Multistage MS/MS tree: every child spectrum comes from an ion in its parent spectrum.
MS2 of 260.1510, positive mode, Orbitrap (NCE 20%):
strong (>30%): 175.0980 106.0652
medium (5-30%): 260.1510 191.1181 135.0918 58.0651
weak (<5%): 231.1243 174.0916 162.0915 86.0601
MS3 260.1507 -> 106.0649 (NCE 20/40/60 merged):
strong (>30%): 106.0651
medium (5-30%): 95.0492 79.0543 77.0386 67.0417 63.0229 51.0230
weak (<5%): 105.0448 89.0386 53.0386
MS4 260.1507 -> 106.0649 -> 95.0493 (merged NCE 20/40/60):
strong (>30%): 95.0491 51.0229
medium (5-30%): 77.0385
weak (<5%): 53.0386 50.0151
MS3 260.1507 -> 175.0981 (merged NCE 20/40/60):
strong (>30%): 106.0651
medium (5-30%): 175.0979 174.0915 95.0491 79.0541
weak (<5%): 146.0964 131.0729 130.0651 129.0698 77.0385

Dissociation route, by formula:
C13H18N5O+ -(C6H10N4O)-> C7H8N+
C13H18N5O+ -(C4H7NO)-> C9H11N4+
- By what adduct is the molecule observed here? [M+H]+
- Top-ranked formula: C13H17N5O
- Proposed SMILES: CC(CN)C(=O)Nc1cccc(Cn2cncn2)c1
